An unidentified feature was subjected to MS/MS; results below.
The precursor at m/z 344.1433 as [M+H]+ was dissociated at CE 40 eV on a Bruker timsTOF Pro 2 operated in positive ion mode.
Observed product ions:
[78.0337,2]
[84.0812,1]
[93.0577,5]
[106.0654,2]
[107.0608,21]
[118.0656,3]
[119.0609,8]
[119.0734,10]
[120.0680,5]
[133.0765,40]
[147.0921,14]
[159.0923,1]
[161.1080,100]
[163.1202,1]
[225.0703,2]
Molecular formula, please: C18H21N3O2S. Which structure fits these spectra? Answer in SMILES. O=S(=O)(C1CCCN(c2ccccn2)C1)N1CCc2ccccc21.
